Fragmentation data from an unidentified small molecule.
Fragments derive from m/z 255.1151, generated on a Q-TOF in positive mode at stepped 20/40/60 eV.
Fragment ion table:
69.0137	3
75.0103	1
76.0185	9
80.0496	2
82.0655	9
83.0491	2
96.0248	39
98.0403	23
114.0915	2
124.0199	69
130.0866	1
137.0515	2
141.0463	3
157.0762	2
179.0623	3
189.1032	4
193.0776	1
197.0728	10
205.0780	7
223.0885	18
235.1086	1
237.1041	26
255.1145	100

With [M+H]+ as the ion type, we get M = 255.1151 - 1.0073 = 254.1078.
A 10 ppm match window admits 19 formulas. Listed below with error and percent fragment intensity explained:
C13H19O3P +2.5 ppm, 28%
C12H15FN2O3 +4.5 ppm, 96%
C10H12F2N6 -5.2 ppm, 38%
C6H16FN6O2P +8.6 ppm, 28%
Fragment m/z 237.1041 (C12H14FN2O2+) is derivable from C12H15FN2O3 only; C10H12F2N6 lacks the atoms for it.
Formula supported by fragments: C12H15FN2O3, +4.5 ppm, RDBE 6.
Product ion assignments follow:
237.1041 C12H14FN2O2+, loss of water (H2O)
223.0885 C11H12FN2O2+, loss of methanol (CH4O)
124.0199 C6H3FNO+, loss of C6H13NO2
98.0403 C5H5FN+, loss of C7H11NO3
96.0248 C5H3FN+, loss of C7H13NO3
Each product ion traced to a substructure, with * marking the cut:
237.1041 *CC1CC(OC)CN1C(=O)c1ccncc1F
124.0199 *C(=O)c1ccncc1F
98.0403 *c1ccncc1F
96.0248 *c1ccncc1F
With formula C12H15FN2O3, the structure that explains the spectrum is COC1CC(CO)N(C(=O)c2ccncc2F)C1.
